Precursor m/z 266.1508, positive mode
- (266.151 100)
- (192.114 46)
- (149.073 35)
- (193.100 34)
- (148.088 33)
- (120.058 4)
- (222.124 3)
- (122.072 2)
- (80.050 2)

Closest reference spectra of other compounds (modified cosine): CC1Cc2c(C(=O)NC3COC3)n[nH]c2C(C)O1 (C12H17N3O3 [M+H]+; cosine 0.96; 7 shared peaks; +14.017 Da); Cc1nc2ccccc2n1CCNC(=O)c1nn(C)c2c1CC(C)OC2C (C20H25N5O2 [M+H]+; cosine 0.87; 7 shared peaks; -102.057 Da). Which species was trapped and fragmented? [M+H]+. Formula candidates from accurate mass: C10H20FN3O4 (-1.0 ppm), C13H19N3O3 (+3.3 ppm), C11H16FN7 (-6.0 ppm), C13H22ClF2N (+10.0 ppm); 11 CHNOPSFCl formulas within 10 ppm. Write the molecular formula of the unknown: C13H19N3O3. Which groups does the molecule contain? amide; pyrazole. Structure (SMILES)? CC1Cc2c(C(=O)NC3COC3)nn(C)c2C(C)O1. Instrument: Bruker timsTOF Pro 2. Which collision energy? 20/40/60 eV combined. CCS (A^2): 162.3.
